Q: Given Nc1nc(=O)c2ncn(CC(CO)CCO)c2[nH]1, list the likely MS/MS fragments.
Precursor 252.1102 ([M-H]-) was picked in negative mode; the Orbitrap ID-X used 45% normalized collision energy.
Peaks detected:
peak_mz    Abund      label
41.0141    7.7
107.0359   9.4        C4H3N4-
108.0201   15.4
126.0309   13.1
133.0155   71.9       C5HN4O-
149.0343   10.7       C5H3N5O-
150.0421   100.0      C5H4N5O-
252.1108   7.2        C10H14N5O3-
